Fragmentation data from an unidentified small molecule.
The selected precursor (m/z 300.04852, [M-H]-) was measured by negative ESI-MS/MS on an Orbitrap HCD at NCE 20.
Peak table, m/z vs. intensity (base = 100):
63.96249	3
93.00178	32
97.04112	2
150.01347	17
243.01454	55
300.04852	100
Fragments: 150.01347 C6H4N3S-; 93.00178 C2H5O2S-
Formula: C11H15N3O3S2
Rdbe: 6
Groups: sulfonamide, thiophene
Smiles: CCc1nnc(-c2cc(NS(=O)(=O)CC)c(C)s2)o1
Name: N-[5-(5-ETHYL-1,3,4-OXADIAZOL-2-YL)-2-METHYLTHIOPHEN-3-YL]ETHANE-1-SULFONAMIDE
